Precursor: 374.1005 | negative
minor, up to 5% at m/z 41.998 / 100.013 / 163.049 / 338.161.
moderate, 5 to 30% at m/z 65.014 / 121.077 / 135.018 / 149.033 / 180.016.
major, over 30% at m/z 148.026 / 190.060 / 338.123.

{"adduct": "[M+Cl]-", "neutral_mass": "339.1307", "candidate_formulas": "C15H16F3N5O (+1.2 ppm), C12H17F4N5O2 (-2.2 ppm), C15H24F3NS2 (+2.6 ppm); 23 CHNOPSFCl formulas within 5 ppm", "formula": "C15H16F3N5O", "fragments": "338.123 C15H15F3N5O-; 190.060 C7H7F3N3-; 135.018 C4H2F3N2-; 121.077 C7H9N2-; 65.014 C3HN2-", "rdbe": "9", "smiles": "Cc1cc(NC(=O)N2CCn3nc(C(F)(F)F)cc3C2)cc(C)n1", "instrument": "Orbitrap ID-X, MSn scans merged into one pseudo-MS2", "collision_energy": "NCE 15/20/40/60 merged"}
